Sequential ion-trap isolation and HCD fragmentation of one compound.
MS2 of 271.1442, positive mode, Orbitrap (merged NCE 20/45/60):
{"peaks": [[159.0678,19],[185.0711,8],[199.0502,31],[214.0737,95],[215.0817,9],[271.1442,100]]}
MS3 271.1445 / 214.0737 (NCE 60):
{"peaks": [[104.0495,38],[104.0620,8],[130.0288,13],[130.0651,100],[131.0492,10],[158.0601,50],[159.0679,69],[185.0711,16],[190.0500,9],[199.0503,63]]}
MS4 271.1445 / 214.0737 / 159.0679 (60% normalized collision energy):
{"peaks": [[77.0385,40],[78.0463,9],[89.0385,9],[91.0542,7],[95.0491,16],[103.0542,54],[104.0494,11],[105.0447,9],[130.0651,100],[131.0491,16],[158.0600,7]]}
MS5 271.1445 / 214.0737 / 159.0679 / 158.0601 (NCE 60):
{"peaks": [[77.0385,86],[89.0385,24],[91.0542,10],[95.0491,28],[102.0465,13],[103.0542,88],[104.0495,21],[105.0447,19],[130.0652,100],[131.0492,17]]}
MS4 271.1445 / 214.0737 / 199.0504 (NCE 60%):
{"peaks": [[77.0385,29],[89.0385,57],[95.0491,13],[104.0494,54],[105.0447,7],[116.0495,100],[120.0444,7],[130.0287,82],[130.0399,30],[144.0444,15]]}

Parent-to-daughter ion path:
C16H19N2O2+, minus C4H9 gives C12H10N2O2+, minus C2HNO gives C10H9NO+, minus H gives C10H8NO+
C16H19N2O2+, minus C4H9 gives C12H10N2O2+, minus CH3 gives C11H7N2O2+
{"adduct": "[M+H]+", "formula": "C16H18N2O2", "np_class": "Alkaloids > Anthranilic acid alkaloids > Acridone alkaloids", "smiles": "CCC(C)C1NC(=O)c2c1n(C)c1ccccc1c2=O", "name": "Quinolactacin A"}
